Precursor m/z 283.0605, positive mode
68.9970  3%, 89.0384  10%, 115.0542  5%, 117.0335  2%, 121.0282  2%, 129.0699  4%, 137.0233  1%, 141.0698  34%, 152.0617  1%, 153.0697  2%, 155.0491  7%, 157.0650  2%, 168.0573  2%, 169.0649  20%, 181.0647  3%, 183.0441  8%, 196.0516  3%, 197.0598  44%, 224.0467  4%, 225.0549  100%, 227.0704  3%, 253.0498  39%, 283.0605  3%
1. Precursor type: [M+H]+
2. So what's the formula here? C16H10O5
3. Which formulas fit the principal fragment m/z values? 253.0498 C15H9O4+, 227.0704 C14H11O3+, 225.0549 C14H9O3+, 224.0467 C14H8O3+, 89.0384 C7H5+
4. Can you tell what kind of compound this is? Phenylpropanoids and polyketides / Isoflavonoids
5. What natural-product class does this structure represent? Shikimates and Phenylpropanoids; Isoflavonoids
6. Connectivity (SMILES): O=c1c(-c2ccc3c(c2)OCO3)coc2cc(O)ccc12
7. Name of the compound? Pseudobaptigenin
8. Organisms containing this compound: Trifolium pratense, Spatholobus suberectus, among others
9. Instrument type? Orbitrap ID-X
10. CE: NCE 60
